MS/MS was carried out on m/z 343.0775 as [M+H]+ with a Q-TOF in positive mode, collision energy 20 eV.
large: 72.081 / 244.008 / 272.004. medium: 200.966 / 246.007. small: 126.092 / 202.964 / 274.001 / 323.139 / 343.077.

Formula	C13H19BrN4O2
Groups	amide, pyrrolidine, pyrazole, aryl bromide
Smiles	Cc1c(Br)c(C(=O)NC(C)C(=O)N2CCCC2)nn1C
